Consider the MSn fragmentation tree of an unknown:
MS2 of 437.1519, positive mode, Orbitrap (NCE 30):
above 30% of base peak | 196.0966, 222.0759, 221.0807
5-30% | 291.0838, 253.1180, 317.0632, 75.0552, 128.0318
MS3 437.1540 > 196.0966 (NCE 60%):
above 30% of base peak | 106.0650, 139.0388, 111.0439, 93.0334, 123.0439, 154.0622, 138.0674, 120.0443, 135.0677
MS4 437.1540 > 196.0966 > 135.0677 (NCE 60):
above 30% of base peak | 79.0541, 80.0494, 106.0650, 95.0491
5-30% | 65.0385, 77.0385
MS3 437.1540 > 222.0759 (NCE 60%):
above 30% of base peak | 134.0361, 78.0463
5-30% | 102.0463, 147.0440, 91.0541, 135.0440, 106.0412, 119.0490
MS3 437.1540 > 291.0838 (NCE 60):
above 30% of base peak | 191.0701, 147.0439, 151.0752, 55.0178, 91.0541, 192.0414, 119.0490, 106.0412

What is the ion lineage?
C18H24F3N2O7+ -(C8H10F3NO4)-> C10H14NO3+ -(C2H5O2)-> C8H9NO+
C18H24F3N2O7+ -(C7H12F3NO3)-> C11H12NO4+
C18H24F3N2O7+ -(C5H10N2O3)-> C13H14F3O4+
Question: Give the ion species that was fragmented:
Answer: [M+H]+
Question: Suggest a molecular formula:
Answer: C18H23F3N2O7
Question: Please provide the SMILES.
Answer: CCOC(=O)C1C(c2cc(OC)c(OC)c(OC)c2)NC(=O)N(C)C1(O)C(F)(F)F
